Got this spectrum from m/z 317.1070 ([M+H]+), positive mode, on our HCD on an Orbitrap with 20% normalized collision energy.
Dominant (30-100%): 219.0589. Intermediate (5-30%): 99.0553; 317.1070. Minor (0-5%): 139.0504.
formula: C15H16N4O2S
smiles: Cc1cc(NC(=O)CSc2nc3cc(C)c(C)cc3[nH]2)no1
